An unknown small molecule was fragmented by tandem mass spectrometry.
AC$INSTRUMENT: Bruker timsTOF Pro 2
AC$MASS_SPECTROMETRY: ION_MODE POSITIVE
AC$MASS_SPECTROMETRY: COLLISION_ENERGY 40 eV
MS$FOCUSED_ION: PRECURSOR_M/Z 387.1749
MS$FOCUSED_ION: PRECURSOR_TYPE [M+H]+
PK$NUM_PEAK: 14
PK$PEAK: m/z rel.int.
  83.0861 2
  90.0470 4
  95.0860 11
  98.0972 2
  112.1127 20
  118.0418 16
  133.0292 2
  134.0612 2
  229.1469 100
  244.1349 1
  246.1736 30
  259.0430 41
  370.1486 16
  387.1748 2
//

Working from [M+H]+: M = 387.1749 - 1.0073 = 386.1676 Da.
Mass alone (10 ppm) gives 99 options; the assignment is C21H26N2O3S, error +3.1 ppm, RDBE 10.
Breaking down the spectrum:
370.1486 C21H24NO3S+, loss of ammonia (H3N)
259.0430 C14H11O3S+, loss of C7H16N2
246.1736 C15H22N2O+, loss of C6H5O2S
229.1469 C15H19NO+, loss of C6H8NO2S
118.0418 C8H6O+, loss of C13H21N2O2S
112.1127 C7H14N+, loss of C14H13NO3S
95.0860 C7H11+, loss of C14H16N2O3S
90.0470 C7H6+, loss of C14H21N2O3S
Structural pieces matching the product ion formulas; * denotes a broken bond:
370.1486 *CC1C(C)CCCN1C(=O)c1cccc(CS(=O)(=O)c2ccccc2)c1
259.0430 *C(=O)c1cccc(CS(=O)(=O)c2ccccc2)c1
246.1736 *Cc1cccc(C(=O)N2CCCC(C)C2CN)c1
229.1469 *Cc1cccc(C(=O)N2CCCC(C)C2C*)c1
These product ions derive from CC1CCCN(C(=O)c2cccc(CS(=O)(=O)c3ccccc3)c2)C1CN, molecular formula C21H26N2O3S.
